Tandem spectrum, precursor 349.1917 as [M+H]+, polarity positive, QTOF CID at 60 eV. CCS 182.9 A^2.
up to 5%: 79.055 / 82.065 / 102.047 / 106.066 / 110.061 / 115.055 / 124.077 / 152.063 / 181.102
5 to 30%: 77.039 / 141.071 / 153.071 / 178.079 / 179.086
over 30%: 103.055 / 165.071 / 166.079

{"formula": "C22H24N2O2", "smiles": "Cc1noc(C)c1CCC(=O)NC(Cc1ccccc1)c1ccccc1"}
